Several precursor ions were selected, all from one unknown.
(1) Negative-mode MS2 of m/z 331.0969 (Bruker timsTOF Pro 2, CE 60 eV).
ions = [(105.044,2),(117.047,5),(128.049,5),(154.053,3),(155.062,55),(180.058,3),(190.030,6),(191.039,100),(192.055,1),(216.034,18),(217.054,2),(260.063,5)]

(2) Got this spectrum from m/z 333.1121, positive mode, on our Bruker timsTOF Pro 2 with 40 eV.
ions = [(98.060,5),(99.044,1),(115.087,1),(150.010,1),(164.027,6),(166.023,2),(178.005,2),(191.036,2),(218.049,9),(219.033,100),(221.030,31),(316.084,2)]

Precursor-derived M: 332.1042 from 331.0969 as [M-H]-, 332.1048 from 333.1121 as [M+H]+.
formula: C16H17ClN4O2
fragments: from the [M+H]+ precursor, 219.033 C11H8ClN2O+, 218.049 C11H9ClN3+, 98.060 C5H8NO+
smiles: Cc1[nH]c(-c2cccc(Cl)c2)nc1C(=O)NC1CC(C(N)=O)C1
